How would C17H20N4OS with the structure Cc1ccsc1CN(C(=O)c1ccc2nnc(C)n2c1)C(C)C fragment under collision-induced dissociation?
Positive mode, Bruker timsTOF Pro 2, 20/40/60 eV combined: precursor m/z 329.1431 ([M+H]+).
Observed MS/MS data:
high (> 30 %) | 329.1446
mid (5–30 %) | 203.0930 111.0267 219.1244 162.0665 217.1088 177.0774 134.0700
CCS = 176.2
